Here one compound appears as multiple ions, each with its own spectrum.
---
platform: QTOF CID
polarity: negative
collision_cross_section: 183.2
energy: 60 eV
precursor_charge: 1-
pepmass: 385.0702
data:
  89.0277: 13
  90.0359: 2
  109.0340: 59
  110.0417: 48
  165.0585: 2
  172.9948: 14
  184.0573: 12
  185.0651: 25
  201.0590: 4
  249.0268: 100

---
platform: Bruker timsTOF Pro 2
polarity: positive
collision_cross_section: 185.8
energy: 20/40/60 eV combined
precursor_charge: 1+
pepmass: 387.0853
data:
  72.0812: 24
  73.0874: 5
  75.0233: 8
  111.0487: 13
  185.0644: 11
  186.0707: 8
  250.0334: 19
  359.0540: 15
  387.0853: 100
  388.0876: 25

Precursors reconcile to 386.0775 from 385.0702 as [M-H]-, 386.0780 from 387.0853 as [M+H]+.
Question: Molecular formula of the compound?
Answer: C16H19FN2O4S2
Question: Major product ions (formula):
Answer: from the [M+H]+ precursor, 359.0540 C14H16FN2O4S2+; 250.0334 C12H9FNO2S+; 75.0233 C6H3+; 72.0812 C4H10N+
Question: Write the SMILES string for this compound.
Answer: CCN(CC)S(=O)(=O)c1ccc(S(=O)(=O)Nc2cccc(F)c2)cc1
